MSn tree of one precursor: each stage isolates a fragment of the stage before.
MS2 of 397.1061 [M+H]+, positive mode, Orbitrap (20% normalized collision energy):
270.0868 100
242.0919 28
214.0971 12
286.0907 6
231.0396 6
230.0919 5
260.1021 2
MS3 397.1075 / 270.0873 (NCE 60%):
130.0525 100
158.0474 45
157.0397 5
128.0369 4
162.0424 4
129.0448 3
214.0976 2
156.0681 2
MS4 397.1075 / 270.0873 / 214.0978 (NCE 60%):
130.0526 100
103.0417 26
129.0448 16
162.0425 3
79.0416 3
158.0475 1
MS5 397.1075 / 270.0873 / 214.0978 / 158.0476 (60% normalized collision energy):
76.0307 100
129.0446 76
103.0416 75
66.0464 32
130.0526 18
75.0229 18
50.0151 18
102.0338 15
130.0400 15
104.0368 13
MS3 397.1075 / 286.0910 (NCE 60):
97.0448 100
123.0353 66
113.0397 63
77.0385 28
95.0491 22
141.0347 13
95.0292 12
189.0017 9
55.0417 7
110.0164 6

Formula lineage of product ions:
C20H18ClN4O3+, minus C6H6ClN gives C14H12N3O3+, minus C2O2 gives C12H12N3O+, minus C3H6N gives C9H6N2O+
{"formula": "C20H17ClN4O3", "smiles": "O=C(Cn1c(=O)cnc2cc(C(=O)NC3CC3)ccc21)Nc1ccc(Cl)cc1"}
